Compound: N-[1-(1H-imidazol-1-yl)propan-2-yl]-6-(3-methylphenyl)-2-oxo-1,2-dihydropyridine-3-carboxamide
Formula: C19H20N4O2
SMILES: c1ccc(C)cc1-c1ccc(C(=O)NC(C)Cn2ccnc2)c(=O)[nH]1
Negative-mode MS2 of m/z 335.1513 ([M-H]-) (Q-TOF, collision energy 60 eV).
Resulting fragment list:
strong (>30%): 184.0764 [C12H10NO-] 67.0305 [C3H3N2-]
medium (5-30%): 209.0719 [C13H9N2O-] 115.0552
weak (<5%): 210.0939 197.0840 [C11H9N4-] 185.0741 [C11H9N2O-] 156.0807 [C11H10N-] 154.0664 [C11H8N-]
